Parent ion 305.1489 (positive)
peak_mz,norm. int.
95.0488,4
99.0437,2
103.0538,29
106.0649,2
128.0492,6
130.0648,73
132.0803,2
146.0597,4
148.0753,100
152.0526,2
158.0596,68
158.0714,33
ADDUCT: [M+H]+
FORMULA: C16H20N2O4
FRAGMENTS: 158.0596 C10H8NO+; 146.0597 C9H8NO+; 130.0648 C9H8N+; 128.0492 C9H6N+; 95.0488 C6H7O+
SMILES: COCC(C)(CC(=O)O)NC(=O)c1cccc2c1ccn2C
INSTRUMENT: Orbitrap ID-X
COLLISION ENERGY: NCE 60
